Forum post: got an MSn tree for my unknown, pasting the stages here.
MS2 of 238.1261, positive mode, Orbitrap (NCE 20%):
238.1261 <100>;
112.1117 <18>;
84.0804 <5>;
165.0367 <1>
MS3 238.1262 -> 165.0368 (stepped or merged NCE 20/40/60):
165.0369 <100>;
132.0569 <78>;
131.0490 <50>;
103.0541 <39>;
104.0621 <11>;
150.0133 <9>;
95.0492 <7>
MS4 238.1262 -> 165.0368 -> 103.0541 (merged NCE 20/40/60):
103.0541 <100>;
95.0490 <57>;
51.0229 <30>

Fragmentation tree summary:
C13H20NOS+ -(C4H11N)-> C9H9OS+ -(CH2OS)-> C8H7+
By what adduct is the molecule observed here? [M+H]+. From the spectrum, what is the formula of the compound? C13H19NOS. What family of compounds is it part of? Thioethers / Aryl thioethers. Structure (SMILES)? CN1CCCC1CCSc1ccc(O)cc1.
